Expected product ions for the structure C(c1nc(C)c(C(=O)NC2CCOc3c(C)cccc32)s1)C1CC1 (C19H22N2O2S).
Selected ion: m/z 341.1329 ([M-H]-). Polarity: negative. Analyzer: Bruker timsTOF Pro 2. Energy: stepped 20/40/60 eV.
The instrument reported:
LARGE (> 30 %): 70.9964, 152.0532, 341.1328 | MEDIUM (5–30 %): 107.0495, 188.0694, 313.1009 | SMALL (≤ 5 %): 132.0434, 160.0766
Ion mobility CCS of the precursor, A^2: 192.4
